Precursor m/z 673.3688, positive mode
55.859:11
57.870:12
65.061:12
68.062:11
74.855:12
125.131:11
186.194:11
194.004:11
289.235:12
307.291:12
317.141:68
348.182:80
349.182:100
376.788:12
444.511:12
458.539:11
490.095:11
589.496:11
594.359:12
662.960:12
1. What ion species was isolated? [2M+Na]+
2. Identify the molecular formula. C18H23N5O
3. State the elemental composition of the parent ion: C36H46N10NaO2+
4. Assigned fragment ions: 68.062 C5H8+
5. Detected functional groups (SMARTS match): tertiary amine, benzene ring, piperidine
6. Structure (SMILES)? CCc1nnc(CN2CCCC(c3nc4ccccc4o3)C2)n1C
7. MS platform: Bruker timsTOF Pro 2
8. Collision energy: 20/40/60 eV combined
9. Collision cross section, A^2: 237.2
